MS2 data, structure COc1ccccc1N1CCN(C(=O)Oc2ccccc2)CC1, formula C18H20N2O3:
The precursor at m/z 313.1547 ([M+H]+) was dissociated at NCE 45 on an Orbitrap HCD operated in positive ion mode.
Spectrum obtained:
{"peakList": [[134.060, 144, "C8H8NO+"], [136.076, 125, "C8H10NO+"], [149.083, 162, "C9H11NO+"], [150.091, 257, "C9H12NO+"], [177.102, 242, "C10H13N2O+"], [190.110, 298, "C11H14N2O+"], [191.118, 330, "C11H15N2O+"], [219.113, 1000, "C12H15N2O2+"]]}
